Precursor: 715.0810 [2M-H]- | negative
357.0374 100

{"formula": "C17H14N2O3S2", "fragments": "357.0374 C17H13N2O3S2-", "instrument": "Bruker timsTOF Pro 2", "collision_energy": "20 eV", "ccs": "247.8"}
